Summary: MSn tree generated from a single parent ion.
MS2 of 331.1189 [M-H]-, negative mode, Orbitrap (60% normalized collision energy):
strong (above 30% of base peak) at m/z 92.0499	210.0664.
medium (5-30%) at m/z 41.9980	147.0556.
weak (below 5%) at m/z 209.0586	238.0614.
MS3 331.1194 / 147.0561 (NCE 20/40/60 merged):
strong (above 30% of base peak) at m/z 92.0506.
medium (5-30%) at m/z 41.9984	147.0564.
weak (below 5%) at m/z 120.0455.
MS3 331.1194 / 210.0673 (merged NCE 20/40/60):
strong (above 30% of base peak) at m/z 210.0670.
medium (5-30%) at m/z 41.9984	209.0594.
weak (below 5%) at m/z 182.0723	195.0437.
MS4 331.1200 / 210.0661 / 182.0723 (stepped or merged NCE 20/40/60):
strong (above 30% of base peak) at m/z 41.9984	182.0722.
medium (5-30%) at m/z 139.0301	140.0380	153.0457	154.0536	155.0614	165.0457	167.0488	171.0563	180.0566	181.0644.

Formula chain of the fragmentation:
C19H15N4O2-, minus C7H7NO gives C12H8N3O-, minus CO gives C11H8N3-
Formula: C19H16N4O2
Name: 2-{8-METHYL-3-OXO-2H,3H,5H-PYRAZOLO[4,3-C]QUINOLIN-2-YL}-N-PHENYLACETAMIDE
Smiles: Cc1ccc2ncc3c(=O)n(CC(=O)Nc4ccccc4)[nH]c3c2c1
